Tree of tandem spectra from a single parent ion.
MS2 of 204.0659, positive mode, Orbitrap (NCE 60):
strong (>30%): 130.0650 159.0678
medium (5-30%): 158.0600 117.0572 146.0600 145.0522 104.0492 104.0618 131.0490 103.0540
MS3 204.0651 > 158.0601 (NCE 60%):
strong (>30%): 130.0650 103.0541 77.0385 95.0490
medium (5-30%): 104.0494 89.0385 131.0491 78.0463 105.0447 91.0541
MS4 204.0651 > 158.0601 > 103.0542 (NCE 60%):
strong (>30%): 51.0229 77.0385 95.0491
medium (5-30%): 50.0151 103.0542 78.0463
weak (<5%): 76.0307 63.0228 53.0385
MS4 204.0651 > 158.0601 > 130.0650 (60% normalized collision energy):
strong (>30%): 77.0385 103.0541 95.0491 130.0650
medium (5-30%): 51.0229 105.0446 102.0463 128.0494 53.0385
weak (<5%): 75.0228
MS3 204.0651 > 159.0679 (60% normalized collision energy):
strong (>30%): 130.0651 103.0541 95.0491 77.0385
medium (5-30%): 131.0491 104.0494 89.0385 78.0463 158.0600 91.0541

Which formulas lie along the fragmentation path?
C11H10NO3+ -(CH2O2)-> C10H8NO+ -(C2HNO)-> C8H7+
C11H10NO3+ -(CH2O2)-> C10H8NO+ -(CO)-> C9H8N+
C11H10NO3+ -(CHO2)-> C10H9NO+
Adduct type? [M+H]+
Elemental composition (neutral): C11H9NO3
Inferred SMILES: c1cccc2c(=O)ccn(CC(=O)O)c12
